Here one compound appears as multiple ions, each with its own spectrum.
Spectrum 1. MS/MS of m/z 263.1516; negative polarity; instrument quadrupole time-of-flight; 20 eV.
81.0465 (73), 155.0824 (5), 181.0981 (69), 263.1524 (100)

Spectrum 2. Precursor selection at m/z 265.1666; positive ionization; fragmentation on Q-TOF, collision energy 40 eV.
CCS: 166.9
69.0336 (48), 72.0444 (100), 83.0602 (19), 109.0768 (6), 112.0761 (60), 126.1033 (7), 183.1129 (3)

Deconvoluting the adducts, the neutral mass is 264.1589 from 263.1516 as [M-H]-, 264.1593 from 265.1666 as [M+H]+.
{"formula": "C13H20N4O2", "fragments": "from the [M-H]- precursor, 181.0981 C9H13N2O2-, 155.0824 C7H11N2O2-, 81.0465 C4H5N2-", "smiles": "Cc1cnn(CCNC(=O)C2CC(C)CC(=O)N2)c1", "name": "(2S,4S)-4-methyl-N-[2-(4-methyl-1H-pyrazol-1-yl)ethyl]-6-oxopiperidine-2-carboxamide"}
